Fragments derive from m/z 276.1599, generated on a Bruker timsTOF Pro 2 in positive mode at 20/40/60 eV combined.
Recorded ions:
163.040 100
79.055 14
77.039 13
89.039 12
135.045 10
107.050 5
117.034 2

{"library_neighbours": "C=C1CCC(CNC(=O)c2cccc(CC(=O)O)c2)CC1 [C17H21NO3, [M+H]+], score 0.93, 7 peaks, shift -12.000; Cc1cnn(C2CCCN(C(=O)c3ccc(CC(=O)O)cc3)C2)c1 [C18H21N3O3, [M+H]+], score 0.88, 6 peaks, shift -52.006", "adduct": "[M+H]+", "candidate_formulas": "C16H21NO3 (+1.7 ppm), C11H22ClN5O (+4.9 ppm), C10H22N5O2P (+5.5 ppm), C11H21F4NO2 (+6.5 ppm), C14H18FN5 (-7.3 ppm); 9 CHNOPSFCl formulas within 10 ppm", "formula": "C16H21NO3", "precursor_ion": "C16H22NO3+", "diagnostic_ions": "77.039 = phenyl", "groups": "carboxylic acid, amide, benzene ring", "smiles": "CC(C)CC1(NC(=O)c2cccc(CC(=O)O)c2)CC1"}
